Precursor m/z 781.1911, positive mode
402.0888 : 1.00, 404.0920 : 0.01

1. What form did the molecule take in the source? [2M+Na]+
2. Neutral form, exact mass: 379.0991
3. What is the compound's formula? C20H17N3O3S
4. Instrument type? Bruker timsTOF Pro 2
5. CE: 20 eV
6. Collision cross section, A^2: 284.0
